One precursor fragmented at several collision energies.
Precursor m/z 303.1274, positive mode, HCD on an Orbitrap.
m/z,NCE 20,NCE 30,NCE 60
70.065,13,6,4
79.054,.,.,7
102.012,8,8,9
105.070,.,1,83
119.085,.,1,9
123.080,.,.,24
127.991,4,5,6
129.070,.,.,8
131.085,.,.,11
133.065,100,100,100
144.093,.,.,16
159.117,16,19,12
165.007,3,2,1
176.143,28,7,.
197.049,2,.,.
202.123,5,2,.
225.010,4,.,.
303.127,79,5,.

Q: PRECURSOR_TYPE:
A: [M+H]+
Q: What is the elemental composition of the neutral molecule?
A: C15H18N4OS
Q: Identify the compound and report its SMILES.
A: Cc1ccc(C)c(C2CCCN2C(=O)Nc2cnns2)c1
